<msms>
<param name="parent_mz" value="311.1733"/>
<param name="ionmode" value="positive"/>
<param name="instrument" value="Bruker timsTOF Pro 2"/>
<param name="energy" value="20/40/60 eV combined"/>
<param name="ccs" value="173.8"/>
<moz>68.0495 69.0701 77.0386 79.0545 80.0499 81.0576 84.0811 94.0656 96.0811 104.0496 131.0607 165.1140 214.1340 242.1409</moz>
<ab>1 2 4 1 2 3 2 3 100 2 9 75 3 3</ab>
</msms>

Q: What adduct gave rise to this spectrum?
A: [M+H]+
Q: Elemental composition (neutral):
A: C15H18N8
Q: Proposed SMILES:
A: c1ccc(-n2nnnc2CN2CCCC2Cn2cncn2)cc1
Q: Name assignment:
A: 1-phenyl-5-({2-[(1H-1,2,4-triazol-1-yl)methyl]pyrrolidin-1-yl}methyl)-1H-1,2,3,4-tetrazole
